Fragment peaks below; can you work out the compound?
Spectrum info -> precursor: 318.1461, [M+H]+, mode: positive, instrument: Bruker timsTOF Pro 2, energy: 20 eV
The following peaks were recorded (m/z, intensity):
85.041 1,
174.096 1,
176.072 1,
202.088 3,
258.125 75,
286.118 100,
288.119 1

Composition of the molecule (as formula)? C16H19N3O4
Functional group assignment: amide; methoxy; benzene ring; morpholine
Translate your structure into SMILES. COC(C(=O)N1CCOC(c2nnc(C)o2)C1)c1ccccc1
